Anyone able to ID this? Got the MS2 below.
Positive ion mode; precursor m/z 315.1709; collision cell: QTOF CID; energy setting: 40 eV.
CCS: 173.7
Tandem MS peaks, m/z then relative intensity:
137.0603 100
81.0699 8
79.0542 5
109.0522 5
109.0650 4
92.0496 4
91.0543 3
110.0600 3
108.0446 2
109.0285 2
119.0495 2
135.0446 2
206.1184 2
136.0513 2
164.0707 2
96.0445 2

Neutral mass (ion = [M+H]+): 315.1709 - 1.0073 = 314.1636 Da.
Got 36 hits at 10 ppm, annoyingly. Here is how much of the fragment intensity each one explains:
C15H23FN2O4 -1.8 ppm, 100%
C18H22N2O3 +1.8 ppm, 100%
C13H23ClN6O +4.6 ppm, 100%
C12H23N6O2P +5.1 ppm, 100%
C11H19FN8O2 +6.8 ppm, 100%
Tie-break: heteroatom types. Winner C18H22N2O3 (+1.8 ppm, RDBE 9); runner-up C15H23FN2O4 needs more element kinds.
Peak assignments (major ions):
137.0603 C8H9O2+, loss of C10H14N2O
109.0650 C7H9O+, loss of C11H14N2O2
109.0522 C6H7NO+, loss of C12H16NO2
92.0496 C6H6N+, loss of C12H17NO3
91.0543 C7H7+, loss of C11H16N2O3
81.0699 C6H9+, loss of C12H14N2O3
79.0542 C6H7+, loss of C12H16N2O3
Candidate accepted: CC(C)c1occc1C(=O)N1CCC(OCc2ccncc2)C1, C18H22N2O3.
Mirror-image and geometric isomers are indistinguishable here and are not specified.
